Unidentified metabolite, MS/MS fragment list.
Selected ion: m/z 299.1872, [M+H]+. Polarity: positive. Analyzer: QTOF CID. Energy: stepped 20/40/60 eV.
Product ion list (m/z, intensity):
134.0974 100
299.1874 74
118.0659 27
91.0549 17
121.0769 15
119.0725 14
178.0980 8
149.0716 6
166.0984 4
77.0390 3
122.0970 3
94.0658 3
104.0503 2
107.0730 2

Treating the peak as [M+H]+ leaves a neutral of 299.1872 - 1.0073 = 298.1799 Da.
Candidate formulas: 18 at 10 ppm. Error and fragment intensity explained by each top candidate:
C17H22N4O +1.9 ppm, 100%
C14H23FN4O2 -1.9 ppm, 100%
C10H19FN10 +7.1 ppm, 100%
Candidates C17H22N4O and C10H19FN10 explain the spectrum equally; C17H22N4O is correct (+1.9 ppm, RDBE 9).
Can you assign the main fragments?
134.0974 C9H12N+, loss of C8H11N3O
121.0769 C7H9N2+, loss of C10H14N2O
119.0725 C8H9N+, loss of C9H14N3O
118.0659 C8H8N+, loss of C9H15N3O
91.0549 C7H7+, loss of C10H16N4O; benzyl/tropylium
Spectrum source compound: CN(C)c1ccccc1CNC(=O)C1CCn2cncc2C1, C17H22N4O.
